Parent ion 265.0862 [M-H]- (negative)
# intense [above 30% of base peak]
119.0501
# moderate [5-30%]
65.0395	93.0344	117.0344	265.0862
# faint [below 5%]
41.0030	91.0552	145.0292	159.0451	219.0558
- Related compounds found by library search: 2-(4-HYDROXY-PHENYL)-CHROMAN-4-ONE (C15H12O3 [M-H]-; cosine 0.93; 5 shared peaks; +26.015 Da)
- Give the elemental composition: C17H14O3
- Formula, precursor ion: C17H13O3-
- Fragment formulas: 119.0501 C8H7O-; 117.0344 C8H5O-; 93.0344 C6H5O-
- Degree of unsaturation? 11
- Identify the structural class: Cinnamic acids and derivatives / Hydroxycinnamic acids and derivatives
- Propose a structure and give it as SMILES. O=C(C=Cc1ccccc1O)C=Cc1ccccc1O
- Compound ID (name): 2-HBA
- Instrument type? Orbitrap ID-X, MSn scans merged into one pseudo-MS2
- Collision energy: stepped or merged NCE 15/20/40/60
